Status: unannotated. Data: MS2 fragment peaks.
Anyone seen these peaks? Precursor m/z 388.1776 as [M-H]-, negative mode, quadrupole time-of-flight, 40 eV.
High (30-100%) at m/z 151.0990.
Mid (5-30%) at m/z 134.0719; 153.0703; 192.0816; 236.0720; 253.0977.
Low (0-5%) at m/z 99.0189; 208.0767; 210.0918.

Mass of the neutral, [M-H]- basis: 388.1776 + 1.0073 = 389.1849 Da
Q: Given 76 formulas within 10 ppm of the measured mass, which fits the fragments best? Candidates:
C22H23N5O2 -0.8 ppm, 100%
C13H25FN9O2P -1.1 ppm, 100%
C19H24FN5O3 -3.7 ppm, 100%
C20H28N3O3P -5.0 ppm, 100%
Tie-break: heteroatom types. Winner C22H23N5O2 (-0.8 ppm, RDBE 14); runner-up C19H24FN5O3 needs more element kinds.
Explained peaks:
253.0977 C15H13N2O2-, loss of C7H9N3
236.0720 C15H10NO2-, loss of C7H12N4
210.0918 C14H12NO-, loss of C8H10N4O
192.0816 C14H10N-, loss of C8H12N4O2
153.0703 C12H9-, loss of C10H13N5O2
151.0990 C7H11N4-, loss of C15H11NO2
134.0719 C7H8N3-, loss of C15H14N2O2
Pieces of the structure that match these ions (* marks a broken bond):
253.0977 *N(*)C(=O)CNC(=O)c1ccc(-c2ccccc2)cc1
236.0720 *C(=O)CNC(=O)c1ccc(-c2ccccc2)cc1
210.0918 *CNC(=O)c1ccc(-c2ccccc2)cc1
153.0703 *c1ccc(-c2ccccc2)cc1
Verdict: O=C(NCC(=O)N1CCCCC1c1nc[nH]n1)c1ccc(-c2ccccc2)cc1 (formula C22H23N5O2).
